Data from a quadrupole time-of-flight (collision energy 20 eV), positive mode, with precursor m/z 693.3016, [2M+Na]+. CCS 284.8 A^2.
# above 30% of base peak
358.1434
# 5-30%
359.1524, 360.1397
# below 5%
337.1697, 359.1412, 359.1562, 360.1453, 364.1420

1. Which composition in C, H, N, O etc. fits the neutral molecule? C18H25NO3S
2. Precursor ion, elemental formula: C36H50N2NaO6S2+
3. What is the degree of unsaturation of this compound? 7
